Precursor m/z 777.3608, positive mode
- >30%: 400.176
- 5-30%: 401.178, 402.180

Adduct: [2M+Na]+
Formula: C21H23N5O2
Rdbe: 13
Instrument: Bruker timsTOF Pro 2
Collision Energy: 40 eV
Ccs: 275.7
